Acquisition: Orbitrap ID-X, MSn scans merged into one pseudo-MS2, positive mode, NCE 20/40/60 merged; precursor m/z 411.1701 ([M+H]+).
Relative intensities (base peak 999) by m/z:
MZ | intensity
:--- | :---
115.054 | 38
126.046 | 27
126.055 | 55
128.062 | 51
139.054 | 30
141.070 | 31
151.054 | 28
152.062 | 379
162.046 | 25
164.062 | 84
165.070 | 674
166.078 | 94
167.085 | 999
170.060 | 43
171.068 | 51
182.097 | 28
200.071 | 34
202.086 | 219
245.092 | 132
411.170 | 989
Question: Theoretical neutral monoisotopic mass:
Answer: 410.1630
Question: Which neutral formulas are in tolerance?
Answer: C26H22N2O3 (-0.5 ppm), C20H36Cl2S2 (-1.8 ppm), C10H26Cl2F2N10O (-1.9 ppm), C23H23FN2O4 (-3.3 ppm); 75 CHNOPSFCl formulas within 5 ppm
Question: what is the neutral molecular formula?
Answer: C26H22N2O3
Question: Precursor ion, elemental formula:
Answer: C26H23N2O3+
Question: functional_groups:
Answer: amide; methoxy; benzene ring; pyridine
Question: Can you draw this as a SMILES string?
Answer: O(C)c1cc(=O)n(-c2ccccc2)cc1C(=O)NC(c1ccccc1)c1ccccc1
